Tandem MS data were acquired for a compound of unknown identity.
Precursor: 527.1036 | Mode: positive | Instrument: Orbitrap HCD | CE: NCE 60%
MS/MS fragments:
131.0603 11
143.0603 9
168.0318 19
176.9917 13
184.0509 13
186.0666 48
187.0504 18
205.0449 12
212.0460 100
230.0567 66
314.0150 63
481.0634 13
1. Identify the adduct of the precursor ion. [M+H]+
2. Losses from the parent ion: C2H6O (ethanol) to 481.0634
3. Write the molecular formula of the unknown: C24H17ClF2N6O4
4. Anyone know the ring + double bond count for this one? 18
5. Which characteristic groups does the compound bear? ester; amide; benzene ring; furan; pyrazole; pyrimidine
6. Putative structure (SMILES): CCOC(=O)c1cnn(-c2ccccc2)c1NC(=O)c1cc2nc(-c3ccco3)cc(C(F)(F)Cl)n2n1
7. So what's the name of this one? Mycro3
